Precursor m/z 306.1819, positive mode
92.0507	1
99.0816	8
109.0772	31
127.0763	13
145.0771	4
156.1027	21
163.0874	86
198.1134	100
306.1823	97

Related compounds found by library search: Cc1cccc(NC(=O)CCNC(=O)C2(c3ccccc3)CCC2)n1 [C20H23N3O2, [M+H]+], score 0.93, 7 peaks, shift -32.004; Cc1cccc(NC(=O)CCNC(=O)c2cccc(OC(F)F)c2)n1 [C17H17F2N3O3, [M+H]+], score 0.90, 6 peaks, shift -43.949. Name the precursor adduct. [M+H]+. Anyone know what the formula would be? C16H23N3O3. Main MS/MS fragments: 198.1134 C10H16NO3+; 163.0874 C9H11N2O+; 109.0772 C6H9N2+. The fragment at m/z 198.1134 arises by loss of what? C6H8N2. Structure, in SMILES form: COCC1(C(=O)NCCC(=O)Nc2cccc(C)n2)CCC1. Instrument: Bruker timsTOF Pro 2. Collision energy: 20 eV. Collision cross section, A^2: 175.4.
